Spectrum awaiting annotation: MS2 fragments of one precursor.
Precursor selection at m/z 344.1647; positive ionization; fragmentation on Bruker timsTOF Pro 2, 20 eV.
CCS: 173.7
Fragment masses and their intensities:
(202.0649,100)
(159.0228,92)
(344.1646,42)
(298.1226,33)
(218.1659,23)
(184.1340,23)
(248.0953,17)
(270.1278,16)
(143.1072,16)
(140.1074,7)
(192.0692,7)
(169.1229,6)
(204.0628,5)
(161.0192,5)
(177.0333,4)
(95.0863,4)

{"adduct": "[M+H]+", "formula": "C15H25N3O4S", "smiles": "CCOC(=O)C1CCC(C)N(S(=O)(=O)c2cnn(C)c2C)C1C", "name": "rac-ethyl (2R,3R,6S)-1-[(1,5-dimethyl-1H-pyrazol-4-yl)sulfonyl]-2,6-dimethylpiperidine-3-carboxylate"}
